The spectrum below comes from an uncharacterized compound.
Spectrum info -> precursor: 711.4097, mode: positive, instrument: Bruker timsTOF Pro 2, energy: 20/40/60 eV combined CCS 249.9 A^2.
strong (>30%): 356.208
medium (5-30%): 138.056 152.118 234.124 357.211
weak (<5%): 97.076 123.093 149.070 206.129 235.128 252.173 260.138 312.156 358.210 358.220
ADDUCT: [2M+H]+
FORMULA: C19H25N5O2
SMILES: CCN1C(=O)CC(C(=O)N(C)Cc2ccccn2)C1c1nccn1CC
